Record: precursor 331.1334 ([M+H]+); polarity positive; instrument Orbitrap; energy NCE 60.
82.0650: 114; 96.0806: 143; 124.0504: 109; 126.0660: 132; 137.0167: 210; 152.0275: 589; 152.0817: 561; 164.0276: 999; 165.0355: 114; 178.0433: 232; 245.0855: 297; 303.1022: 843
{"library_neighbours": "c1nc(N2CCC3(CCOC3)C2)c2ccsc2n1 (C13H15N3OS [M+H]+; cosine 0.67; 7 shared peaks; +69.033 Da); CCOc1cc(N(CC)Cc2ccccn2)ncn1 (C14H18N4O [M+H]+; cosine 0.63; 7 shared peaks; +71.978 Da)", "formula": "C15H18N6OS", "fragments": "303.1022 C13H15N6OS+; 178.0433 C8H8N3S+; 164.0276 C7H6N3S+; 152.0817 C7H10N3O+; 152.0275 C6H6N3S+", "rdbe": "10", "smiles": "CCn1c(C2CCN(c3ncnc4ccsc34)CC2)n[nH]c1=O"}
